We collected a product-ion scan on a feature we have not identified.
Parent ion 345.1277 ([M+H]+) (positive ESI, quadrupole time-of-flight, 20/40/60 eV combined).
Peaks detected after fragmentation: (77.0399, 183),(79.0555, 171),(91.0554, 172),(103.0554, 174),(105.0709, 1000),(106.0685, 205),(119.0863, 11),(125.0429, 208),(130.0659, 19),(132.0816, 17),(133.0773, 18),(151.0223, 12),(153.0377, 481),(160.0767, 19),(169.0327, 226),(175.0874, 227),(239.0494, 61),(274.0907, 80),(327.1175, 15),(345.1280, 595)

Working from [M+H]+: M = 345.1277 - 1.0073 = 344.1204 Da.
82 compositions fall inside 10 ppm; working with C18H20N2O3S (+2.8 ppm; RDBE 10).
Reading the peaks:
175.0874 C10H11N2O+, loss of C8H10O2S
169.0327 C8H9O2S+, loss of C10H12N2O
153.0377 C8H9OS+, loss of C10H12N2O2
125.0429 C7H9S+, loss of C11H12N2O3
105.0709 C8H9+, loss of C10H12N2O3S
Fragments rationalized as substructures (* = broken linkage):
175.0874 *NC1CCN(c2ccccc2)C1=O
169.0327 *S(=O)(=O)c1ccc(C)cc1C
105.0709 *c1ccc(C)cc1C
ID: Cc1ccc(S(=O)(=O)NC2CCN(c3ccccc3)C2=O)c(C)c1  FORMULA: C18H20N2O3S
